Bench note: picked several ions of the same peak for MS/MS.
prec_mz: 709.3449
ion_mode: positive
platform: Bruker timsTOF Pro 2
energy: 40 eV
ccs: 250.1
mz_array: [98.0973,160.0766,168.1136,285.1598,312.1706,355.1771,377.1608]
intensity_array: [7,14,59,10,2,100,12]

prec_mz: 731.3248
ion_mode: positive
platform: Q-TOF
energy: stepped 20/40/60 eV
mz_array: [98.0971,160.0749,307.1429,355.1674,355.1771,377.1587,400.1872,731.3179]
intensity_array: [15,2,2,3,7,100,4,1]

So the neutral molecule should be 354.1688 from 709.3449 as [2M+H]+; 354.1678 from 731.3248 as [2M+Na]+.
From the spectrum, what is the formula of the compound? C19H22N4O3. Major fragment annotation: from the [2M+H]+ precursor, 355.1771 C19H23N4O3+; 285.1598 C17H21N2O2+; 168.1136 C8H14N3O+; 160.0766 C10H10NO+; 98.0973 C6H12N+. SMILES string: COc1ccc2[nH]cc(CC(=O)N3CCCCCC3c3ncon3)c2c1. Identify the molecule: 2-(5-methoxy-1H-indol-3-yl)-1-[2-(1,2,4-oxadiazol-3-yl)azepan-1-yl]ethan-1-one.
